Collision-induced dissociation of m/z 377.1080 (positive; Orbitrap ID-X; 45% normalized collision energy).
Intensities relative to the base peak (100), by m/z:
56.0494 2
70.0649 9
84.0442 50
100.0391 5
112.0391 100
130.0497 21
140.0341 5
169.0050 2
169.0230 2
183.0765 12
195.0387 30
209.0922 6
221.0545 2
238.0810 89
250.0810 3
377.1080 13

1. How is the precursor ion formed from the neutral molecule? [M+H]+
2. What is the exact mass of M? 376.1005
3. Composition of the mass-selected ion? C17H18FN4O3S+
4. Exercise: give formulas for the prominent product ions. 238.0810 C11H13FN3S+, 112.0391 C5H6NO2+, 84.0442 C4H6NO+
5. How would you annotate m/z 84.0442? C4H6NO+
6. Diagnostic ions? 70.0649 = pyrrolinium (proline/pyrrolidine immonium)
7. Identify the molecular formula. C17H17FN4O3S
8. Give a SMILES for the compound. O=C(CN1C(=O)CCC1=O)N1CCN(c2nc3c(F)cccc3s2)CC1
